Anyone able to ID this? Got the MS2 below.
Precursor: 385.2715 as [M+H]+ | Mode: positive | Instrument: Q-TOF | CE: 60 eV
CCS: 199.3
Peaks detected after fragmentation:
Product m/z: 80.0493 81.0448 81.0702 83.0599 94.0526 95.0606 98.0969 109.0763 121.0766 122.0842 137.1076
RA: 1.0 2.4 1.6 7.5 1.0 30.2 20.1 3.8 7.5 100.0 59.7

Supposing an [M+H]+ ion, M works out to 385.2715 - 1.0073 = 384.2642 Da.
Formula: C21H32N6O, +1.2 ppm, RDBE 9 (one of 29 candidates at 10 ppm).
Subformula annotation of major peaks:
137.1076 C8H13N2+, loss of C13H20N4O
122.0842 C7H10N2+, loss of C14H23N4O
121.0766 C7H9N2+, loss of C14H24N4O
109.0763 C6H9N2+, loss of C15H24N4O
98.0969 C6H12N+, loss of C15H21N5O
95.0606 C5H7N2+, loss of C16H26N4O
83.0599 C4H7N2+, loss of C17H26N4O
Observed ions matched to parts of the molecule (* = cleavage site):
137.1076 *Cc1c[nH]nc1C(C)(C)C
122.0842 *c1c[nH]nc1C(C)(C)C
121.0766 *c1c[nH]nc1C(C)(C)C
98.0969 *C1CCCN(*)CC1
Spectrum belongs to N-{1-[(3-tert-butyl-1H-pyrazol-4-yl)methyl]azepan-4-yl}-N-[(pyrimidin-5-yl)methyl]acetamide (C21H32N6O); structure given as CC(=O)N(Cc1cncnc1)C1CCCN(Cc2c[nH]nc2C(C)(C)C)CC1.
